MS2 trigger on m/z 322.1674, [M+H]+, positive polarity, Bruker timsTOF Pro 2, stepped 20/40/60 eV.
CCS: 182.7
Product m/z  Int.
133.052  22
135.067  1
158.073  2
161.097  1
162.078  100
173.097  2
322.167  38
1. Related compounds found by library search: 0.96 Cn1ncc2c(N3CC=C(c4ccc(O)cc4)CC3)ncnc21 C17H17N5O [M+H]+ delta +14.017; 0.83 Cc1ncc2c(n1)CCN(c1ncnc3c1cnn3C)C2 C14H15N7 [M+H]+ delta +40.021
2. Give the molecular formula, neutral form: C18H19N5O
3. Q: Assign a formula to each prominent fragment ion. 162.078 C7H8N5+; 133.052 C6H5N4+
4. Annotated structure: COc1cccc(C2=CCN(c3ncnc4c3cnn4C)CC2)c1
